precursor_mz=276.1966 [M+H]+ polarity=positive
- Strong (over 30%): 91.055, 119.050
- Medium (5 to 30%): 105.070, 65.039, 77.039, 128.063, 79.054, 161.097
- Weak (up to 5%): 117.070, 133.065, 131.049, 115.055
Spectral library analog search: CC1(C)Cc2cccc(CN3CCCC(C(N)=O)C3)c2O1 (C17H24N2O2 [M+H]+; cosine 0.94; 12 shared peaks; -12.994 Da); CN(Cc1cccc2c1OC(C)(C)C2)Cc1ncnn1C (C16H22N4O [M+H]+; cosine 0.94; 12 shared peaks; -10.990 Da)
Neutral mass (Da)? 275.1885
Formula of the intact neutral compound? C17H25NO2
Major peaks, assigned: 119.050 C8H7O+, 105.070 C8H9+, 91.055 C7H7+, 77.039 C6H5+, 65.039 C5H5+
Substructure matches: alcohol; secondary amine; benzene ring
Structure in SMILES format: CC1(C)Cc2cccc(CNCC3(CCO)CC3)c2O1
Instrument: Bruker timsTOF Pro 2
CE: 60 eV
Collision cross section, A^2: 166.4
